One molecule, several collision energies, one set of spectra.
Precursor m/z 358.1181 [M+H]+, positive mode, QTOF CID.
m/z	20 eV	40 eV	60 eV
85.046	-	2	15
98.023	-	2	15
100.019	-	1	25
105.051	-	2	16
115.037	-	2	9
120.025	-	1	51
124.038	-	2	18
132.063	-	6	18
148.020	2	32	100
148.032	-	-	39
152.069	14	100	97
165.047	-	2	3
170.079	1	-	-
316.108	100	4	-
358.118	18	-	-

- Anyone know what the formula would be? C16H15F4N3O2
- SMILES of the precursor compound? C1CC(C(F)(F)F)N(C(C)=O)CC1NC(=O)c1ccc(F)c(C#N)c1
- Proposed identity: N-[1-acetyl-6-(trifluoromethyl)piperidin-3-yl]-3-cyano-4-fluorobenzamide
